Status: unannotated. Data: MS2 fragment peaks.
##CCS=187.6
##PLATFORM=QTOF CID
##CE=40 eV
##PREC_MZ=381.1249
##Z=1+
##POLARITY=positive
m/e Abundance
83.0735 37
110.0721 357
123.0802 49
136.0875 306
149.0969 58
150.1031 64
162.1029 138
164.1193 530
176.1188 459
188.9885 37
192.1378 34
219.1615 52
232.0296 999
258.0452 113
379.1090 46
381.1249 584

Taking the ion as [M+H]+, the neutral mass is 381.1249 - 1.0073 = 380.1176 Da.
Neutral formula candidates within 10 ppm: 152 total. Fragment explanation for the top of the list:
C13H19ClF2N6O3 +0.3 ppm, 100%
C12H19F2N6O4P +0.7 ppm, 100%
C14H17FN8O2S -0.8 ppm, 100%
C12H20N4O10 -0.8 ppm, 100%
C18H22Cl2N4O +1.5 ppm, 100%
Fragment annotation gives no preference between C18H22Cl2N4O and C12H20N4O10; C18H22Cl2N4O is the formula (+1.5 ppm, RDBE 9).
Product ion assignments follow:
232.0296 C10H12Cl2NO+, loss of C8H11N3
176.1188 C10H14N3+, loss of C8H9Cl2NO
162.1029 C9H12N3+, loss of C9H11Cl2NO
136.0875 C7H10N3+, loss of C11H13Cl2NO
110.0721 C5H8N3+, loss of C13H15Cl2NO
Portions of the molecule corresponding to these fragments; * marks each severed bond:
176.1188 *CCCC(C*)c1nnc2n1CCC2
110.0721 *c1nnc2n1CCC2
Identification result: 1-[2-(2,4-dichlorophenoxy)ethyl]-3-{5H,6H,7H-pyrrolo[2,1-c][1,2,4]triazol-3-yl}piperidine (C18H22Cl2N4O) with SMILES Clc1ccc(OCCN2CCCC(c3nnc4n3CCC4)C2)c(Cl)c1.
